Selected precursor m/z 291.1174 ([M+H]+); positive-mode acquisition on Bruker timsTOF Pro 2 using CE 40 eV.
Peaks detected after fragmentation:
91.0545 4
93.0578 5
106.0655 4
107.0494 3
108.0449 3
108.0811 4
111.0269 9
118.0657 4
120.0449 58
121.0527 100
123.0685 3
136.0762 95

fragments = 136.0762 C8H10NO+, 121.0527 C7H7NO+, 120.0449 C7H6NO+, 111.0269 C6H7S+, 93.0578 C6H7N+
formula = C15H18N2O2S
smiles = COc1ccccc1NCC(=O)NCCc1cccs1
name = 2-[(2-methoxyphenyl)amino]-N-[2-(thiophen-2-yl)ethyl]acetamide
